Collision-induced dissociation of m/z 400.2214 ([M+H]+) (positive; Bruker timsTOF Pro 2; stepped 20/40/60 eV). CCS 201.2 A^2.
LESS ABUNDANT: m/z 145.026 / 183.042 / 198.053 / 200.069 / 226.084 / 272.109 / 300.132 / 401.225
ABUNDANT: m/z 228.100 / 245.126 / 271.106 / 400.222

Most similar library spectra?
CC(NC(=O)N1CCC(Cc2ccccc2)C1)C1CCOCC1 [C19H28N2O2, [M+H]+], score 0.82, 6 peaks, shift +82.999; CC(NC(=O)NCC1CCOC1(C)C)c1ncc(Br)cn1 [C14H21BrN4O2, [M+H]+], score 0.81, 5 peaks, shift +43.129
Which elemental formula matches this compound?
C20H28F3N3O2
Which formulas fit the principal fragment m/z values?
300.132 C14H17F3N3O+, 271.106 C13H14F3N2O+, 245.126 C12H16F3N2+, 228.100 C12H13F3N+, 200.069 C10H9F3N+
Can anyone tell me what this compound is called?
1-[(2,2-dimethyloxolan-3-yl)methyl]-3-[1-ethyl-2-(3,4,5-trifluorophenyl)pyrrolidin-3-yl]urea
Q: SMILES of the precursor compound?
CCN1CCC(NC(=O)NCC2CCOC2(C)C)C1c1cc(F)c(F)c(F)c1
